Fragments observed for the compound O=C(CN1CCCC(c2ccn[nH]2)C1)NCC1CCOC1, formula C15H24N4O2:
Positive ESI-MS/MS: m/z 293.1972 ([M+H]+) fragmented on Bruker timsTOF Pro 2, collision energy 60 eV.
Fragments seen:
strong (>30%): 81.045 82.065 121.077 164.119
medium (5-30%): 69.045 80.050 83.060 83.073 94.065 95.060 107.060 133.076 135.092 136.088 149.097
weak (<5%): 97.090 104.051 122.075 148.086
Collision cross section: 173.1
